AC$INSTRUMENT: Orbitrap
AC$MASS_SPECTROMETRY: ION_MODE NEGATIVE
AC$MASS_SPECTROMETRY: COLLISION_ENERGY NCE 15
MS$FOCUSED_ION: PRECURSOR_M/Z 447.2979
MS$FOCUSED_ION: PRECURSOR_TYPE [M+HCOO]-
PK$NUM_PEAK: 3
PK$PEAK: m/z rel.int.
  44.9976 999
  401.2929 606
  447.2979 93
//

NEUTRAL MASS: 402.2995
PRECURSOR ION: C24H39N4O4-
NEUTRAL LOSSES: CH2O2 (formic acid from the adduct) to 401.2929
FORMULA: C23H38N4O2
SMILES: Cc1[nH]c(C(=O)N2CCC(CC(=O)NCCN3CCCCCC3)CC2)c(C)c1C
